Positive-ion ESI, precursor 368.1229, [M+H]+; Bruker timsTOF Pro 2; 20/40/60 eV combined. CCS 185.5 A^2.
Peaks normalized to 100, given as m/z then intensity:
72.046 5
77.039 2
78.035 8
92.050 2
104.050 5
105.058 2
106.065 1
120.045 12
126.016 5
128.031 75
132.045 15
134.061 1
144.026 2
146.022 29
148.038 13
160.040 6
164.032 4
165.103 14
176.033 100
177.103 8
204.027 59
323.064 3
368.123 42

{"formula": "C17H16F3N3O3", "smiles": "CN(C)C(=O)c1ccc(NC(=O)COc2cccc(C(F)(F)F)n2)cc1"}
